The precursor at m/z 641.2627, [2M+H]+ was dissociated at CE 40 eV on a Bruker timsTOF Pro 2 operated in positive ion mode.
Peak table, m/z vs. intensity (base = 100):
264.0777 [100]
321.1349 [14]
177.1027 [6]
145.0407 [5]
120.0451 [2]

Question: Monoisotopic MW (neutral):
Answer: 320.1273
Question: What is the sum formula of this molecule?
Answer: C18H16N4O2
Question: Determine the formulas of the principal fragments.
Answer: 321.1349 C18H17N4O2+; 264.0777 C15H10N3O2+; 177.1027 C10H13N2O+; 145.0407 C8H5N2O+
Question: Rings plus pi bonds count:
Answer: 13
Question: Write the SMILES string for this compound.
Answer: O=C(NC1CC1)c1cccc(NC(=O)c2n[nH]c3ccccc23)c1
